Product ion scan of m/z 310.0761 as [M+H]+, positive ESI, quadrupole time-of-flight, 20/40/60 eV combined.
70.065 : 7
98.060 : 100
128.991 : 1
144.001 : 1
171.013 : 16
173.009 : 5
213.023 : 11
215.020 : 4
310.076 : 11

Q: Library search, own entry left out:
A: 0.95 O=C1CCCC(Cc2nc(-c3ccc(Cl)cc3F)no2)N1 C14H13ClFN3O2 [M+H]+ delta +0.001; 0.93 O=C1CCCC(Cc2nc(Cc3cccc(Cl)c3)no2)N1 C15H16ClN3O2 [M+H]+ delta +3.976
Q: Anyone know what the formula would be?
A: C14H13ClFN3O2
Q: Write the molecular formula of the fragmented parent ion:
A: C14H14ClFN3O2+
Q: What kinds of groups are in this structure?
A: lactam; benzene ring; aryl fluoride; aryl chloride
Q: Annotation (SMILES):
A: N1C(=O)CCCC1Cc1nc(-c2cccc(Cl)c2F)no1
